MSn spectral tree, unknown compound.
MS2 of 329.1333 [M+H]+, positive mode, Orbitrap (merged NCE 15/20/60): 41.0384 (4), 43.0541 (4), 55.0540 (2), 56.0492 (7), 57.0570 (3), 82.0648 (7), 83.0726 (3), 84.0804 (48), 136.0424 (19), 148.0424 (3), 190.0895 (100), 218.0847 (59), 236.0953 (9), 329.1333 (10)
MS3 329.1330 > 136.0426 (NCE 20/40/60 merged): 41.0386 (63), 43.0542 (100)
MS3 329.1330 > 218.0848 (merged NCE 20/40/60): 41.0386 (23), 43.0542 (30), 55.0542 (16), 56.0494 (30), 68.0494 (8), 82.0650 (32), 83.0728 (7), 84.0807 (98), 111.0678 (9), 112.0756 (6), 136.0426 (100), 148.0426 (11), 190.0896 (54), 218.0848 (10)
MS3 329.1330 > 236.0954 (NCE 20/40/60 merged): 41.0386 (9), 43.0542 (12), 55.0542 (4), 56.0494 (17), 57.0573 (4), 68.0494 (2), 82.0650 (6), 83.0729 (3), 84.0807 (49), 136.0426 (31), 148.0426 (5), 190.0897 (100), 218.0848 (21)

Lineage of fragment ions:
C15H22FN2O3S+ -(C11H12FNO)-> C4H10NO2S+
C15H22FN2O3S+ -(C6H6FN)-> C9H16NO3S+
FORMULA: C15H21FN2O3S
SMILES: CCCS(=O)(=O)N1CCC(C(=O)Nc2ccccc2F)CC1
